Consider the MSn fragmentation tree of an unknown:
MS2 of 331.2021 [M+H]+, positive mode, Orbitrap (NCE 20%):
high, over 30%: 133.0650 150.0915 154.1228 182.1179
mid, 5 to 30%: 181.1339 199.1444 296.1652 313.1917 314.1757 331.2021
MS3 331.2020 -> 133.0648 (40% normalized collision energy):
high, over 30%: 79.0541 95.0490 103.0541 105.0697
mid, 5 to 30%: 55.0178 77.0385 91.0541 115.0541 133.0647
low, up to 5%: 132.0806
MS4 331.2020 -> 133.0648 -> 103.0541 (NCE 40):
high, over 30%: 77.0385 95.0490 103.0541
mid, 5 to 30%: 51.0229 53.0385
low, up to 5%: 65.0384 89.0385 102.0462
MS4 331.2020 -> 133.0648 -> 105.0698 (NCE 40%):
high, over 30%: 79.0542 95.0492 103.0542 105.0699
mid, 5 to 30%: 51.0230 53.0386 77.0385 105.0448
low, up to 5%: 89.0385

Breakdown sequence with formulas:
C19H27N2O3+ -(C10H18N2O2)-> C9H9O+ -(CH2O)-> C8H7+
C19H27N2O3+ -(C10H18N2O2)-> C9H9O+ -(CO)-> C8H9+
{"formula": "C19H26N2O3", "smiles": "CC1(C)C2OCCCC2C1(N)C(=O)NC1c2ccccc2CC1O"}
